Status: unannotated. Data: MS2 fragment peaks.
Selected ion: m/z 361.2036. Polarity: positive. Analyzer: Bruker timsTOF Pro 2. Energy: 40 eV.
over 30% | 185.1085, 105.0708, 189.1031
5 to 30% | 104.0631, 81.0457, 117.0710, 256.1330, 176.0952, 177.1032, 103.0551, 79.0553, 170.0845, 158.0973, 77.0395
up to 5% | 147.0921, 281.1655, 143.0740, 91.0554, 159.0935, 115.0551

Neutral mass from [M+H]+: 361.2036 - 1.0073 = 360.1963 Da.
How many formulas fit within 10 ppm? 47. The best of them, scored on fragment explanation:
C19H25FN4O2 +0.5 ppm, 100%
C20H29N2O2P -0.9 ppm, 100%
C22H24N4O +3.6 ppm, 100%
C19H28N4OS -5.7 ppm, 100%
Tie-break: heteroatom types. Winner C22H24N4O (+3.6 ppm, RDBE 13); runner-up C19H25FN4O2 needs more element kinds.
The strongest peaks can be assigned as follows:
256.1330 C14H16N4O+, loss of C8H9
189.1031 C11H13N2O+, loss of C11H12N2
185.1085 C12H13N2+, loss of C10H12N2O
177.1032 C10H13N2O+, loss of C12H12N2
176.0952 C10H12N2O+, loss of C12H13N2
117.0710 C9H9+, loss of C13H16N4O
105.0708 C8H9+, loss of C14H16N4O
104.0631 C8H8+, loss of C14H17N4O
81.0457 C4H5N2+, loss of C18H20N2O
Interpreted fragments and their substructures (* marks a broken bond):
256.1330 *n1nccc1CNc1ccc2c(c1)CCCC(=O)N2
189.1031 *CNc1ccc2c(c1)CCCC(=O)N2
185.1085 *Cc1ccnn1CCc1ccccc1
177.1032 *Nc1ccc2c(c1)CCCC(=O)N2
Formula C22H24N4O - structure O=C1CCCc2cc(NCc3ccnn3CCc3ccccc3)ccc2N1.
